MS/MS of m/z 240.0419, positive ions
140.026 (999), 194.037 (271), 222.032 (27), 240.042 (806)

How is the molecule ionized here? [M+H]+
Anyone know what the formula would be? C11H10ClNO3
Which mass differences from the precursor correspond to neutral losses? CH2O2 (formic acid (or H2O + CO)) to 194.037
Q: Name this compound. 1-(2-chlorophenyl)-5-oxopyrrolidine-3-carboxylic acid
Proposed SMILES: O=C(O)C1CC(=O)N(c2ccccc2Cl)C1
Instrument: Orbitrap ID-X
Energy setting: NCE 20%
